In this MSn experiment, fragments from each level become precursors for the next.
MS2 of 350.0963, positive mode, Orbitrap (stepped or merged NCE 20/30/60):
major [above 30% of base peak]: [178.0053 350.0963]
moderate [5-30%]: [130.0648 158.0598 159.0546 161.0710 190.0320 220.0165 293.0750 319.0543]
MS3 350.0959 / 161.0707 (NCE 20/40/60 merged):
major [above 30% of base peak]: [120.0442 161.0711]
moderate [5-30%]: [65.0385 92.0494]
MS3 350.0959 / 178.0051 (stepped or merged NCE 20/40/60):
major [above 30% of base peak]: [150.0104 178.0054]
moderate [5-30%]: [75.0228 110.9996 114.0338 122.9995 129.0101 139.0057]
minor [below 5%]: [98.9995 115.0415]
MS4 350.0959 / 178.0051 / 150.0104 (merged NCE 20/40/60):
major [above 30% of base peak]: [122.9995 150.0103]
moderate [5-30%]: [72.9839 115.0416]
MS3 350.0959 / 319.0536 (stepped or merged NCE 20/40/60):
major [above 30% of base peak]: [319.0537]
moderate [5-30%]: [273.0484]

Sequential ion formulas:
C19H16N3O2S+, minus C10H7NOS gives C9H9N2O+
C19H16N3O2S+, minus CH5N gives C18H11N2O2S+
So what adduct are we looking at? [M+H]+. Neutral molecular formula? C19H15N3O2S. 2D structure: Cn1c(SCc2cc(=O)[nH]c3ccccc23)nc2ccccc2c1=O.
